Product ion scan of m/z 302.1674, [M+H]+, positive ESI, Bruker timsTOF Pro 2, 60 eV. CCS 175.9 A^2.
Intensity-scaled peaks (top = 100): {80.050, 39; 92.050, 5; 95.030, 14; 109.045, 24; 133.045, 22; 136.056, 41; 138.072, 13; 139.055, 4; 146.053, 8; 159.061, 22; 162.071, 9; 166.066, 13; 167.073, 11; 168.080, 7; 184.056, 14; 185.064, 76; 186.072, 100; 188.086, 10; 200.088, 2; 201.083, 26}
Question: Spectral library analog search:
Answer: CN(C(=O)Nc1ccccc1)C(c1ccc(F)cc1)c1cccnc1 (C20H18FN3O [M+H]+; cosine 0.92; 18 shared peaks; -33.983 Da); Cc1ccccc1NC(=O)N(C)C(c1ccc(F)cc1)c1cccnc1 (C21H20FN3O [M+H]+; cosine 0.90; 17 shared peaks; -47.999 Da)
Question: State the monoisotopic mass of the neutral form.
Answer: 301.1590
Question: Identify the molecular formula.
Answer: C17H20FN3O
Question: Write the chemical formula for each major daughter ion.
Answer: 201.083 C12H10FN2+, 186.072 C12H9FN+, 185.064 C12H8FN+, 136.056 C8H7FN+, 109.045 C7H6F+
Question: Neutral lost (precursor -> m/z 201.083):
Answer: C5H11NO
Question: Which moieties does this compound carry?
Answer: urea; benzene ring; pyridine; aryl fluoride
Question: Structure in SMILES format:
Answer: CC(C)NC(=O)N(C)C(c1ccc(F)cc1)c1cccnc1
